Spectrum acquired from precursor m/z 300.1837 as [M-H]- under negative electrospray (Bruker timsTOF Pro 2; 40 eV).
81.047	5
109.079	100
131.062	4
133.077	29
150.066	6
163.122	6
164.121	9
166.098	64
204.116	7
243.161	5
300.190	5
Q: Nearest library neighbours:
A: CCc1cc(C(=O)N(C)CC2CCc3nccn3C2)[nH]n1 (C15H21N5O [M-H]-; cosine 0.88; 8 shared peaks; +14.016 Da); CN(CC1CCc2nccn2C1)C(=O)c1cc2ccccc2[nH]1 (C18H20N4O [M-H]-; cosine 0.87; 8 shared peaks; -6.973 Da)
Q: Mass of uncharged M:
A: 301.1903
Q: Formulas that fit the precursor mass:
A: C13H24FN5O2 (-1.4 ppm), C16H23N5O (+2.4 ppm), C15H27NO5 (+6.8 ppm); 10 CHNOPSFCl formulas within 10 ppm
Q: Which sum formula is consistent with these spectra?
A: C16H23N5O
Q: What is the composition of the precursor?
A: C16H22N5O-
Q: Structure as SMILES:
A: CC(C)c1cc(C(=O)N(C)CC2CCc3nccn3C2)n[nH]1
